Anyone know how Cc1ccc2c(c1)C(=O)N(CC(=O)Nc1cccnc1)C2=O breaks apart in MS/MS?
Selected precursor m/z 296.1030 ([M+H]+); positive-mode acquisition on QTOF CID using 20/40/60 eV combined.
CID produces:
over 30%	174.0557 296.1035
5 to 30%	91.0547 95.0608 107.0608 119.0495 147.0447
up to 5%	116.0500 118.0417 144.0448
CCS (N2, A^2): 174.1
